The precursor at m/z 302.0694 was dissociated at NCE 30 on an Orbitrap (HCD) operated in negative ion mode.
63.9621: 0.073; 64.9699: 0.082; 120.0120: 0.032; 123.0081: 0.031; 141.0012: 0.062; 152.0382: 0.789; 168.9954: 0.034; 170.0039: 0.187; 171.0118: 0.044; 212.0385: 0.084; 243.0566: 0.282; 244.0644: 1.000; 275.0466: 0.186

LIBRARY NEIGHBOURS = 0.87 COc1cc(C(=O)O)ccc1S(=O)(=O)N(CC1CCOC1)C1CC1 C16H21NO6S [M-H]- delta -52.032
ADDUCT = [M-H]-
NEUTRAL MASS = 303.0777
FORMULA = C12H17NO6S
GROUPS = carboxylic acid; methoxy; sulfonamide; benzene ring
SMILES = COCCN(C)S(=O)(=O)c1ccc(C(=O)O)cc1OC
